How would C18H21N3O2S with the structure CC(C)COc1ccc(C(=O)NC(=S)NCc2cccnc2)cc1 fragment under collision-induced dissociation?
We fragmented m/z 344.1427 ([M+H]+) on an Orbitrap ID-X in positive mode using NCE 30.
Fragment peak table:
STRONG, above 30% of base peak: 151.0322 [C7H7N2S+]
MEDIUM, 5-30%: 109.0756 [C6H9N2+] 177.0910 [C11H13O2+] 194.1178 [C11H16NO2+]
WEAK, below 5%: 93.0571 [C6H7N+] 121.0281 [C7H5O2+] 344.1442 [C18H22N3O2S+]
